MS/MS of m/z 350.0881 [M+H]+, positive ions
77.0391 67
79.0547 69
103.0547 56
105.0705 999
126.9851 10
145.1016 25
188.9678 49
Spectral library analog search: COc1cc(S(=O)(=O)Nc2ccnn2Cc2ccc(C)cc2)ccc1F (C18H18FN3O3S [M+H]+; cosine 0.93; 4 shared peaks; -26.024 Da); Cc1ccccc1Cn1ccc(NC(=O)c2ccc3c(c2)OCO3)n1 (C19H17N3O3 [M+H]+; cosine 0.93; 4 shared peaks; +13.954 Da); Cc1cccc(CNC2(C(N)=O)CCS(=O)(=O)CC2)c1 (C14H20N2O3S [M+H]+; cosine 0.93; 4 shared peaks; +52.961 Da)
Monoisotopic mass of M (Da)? 349.0806
What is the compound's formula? C17H19NO3S2
Which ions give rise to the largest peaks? 188.9678 C6H5O3S2+; 105.0705 C8H9+; 103.0547 C8H7+; 79.0547 C6H7+; 77.0391 C6H5+
Tentative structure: Cc1cccc(CN(C(=O)c2sccc2S(C)(=O)=O)C2CC2)c1
Give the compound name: N-cyclopropyl-3-methanesulfonyl-N-[(3-methylphenyl)methyl]thiophene-2-carboxamide
MS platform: Bruker timsTOF Pro 2
Energy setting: 20/40/60 eV combined
CCS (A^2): 176.8
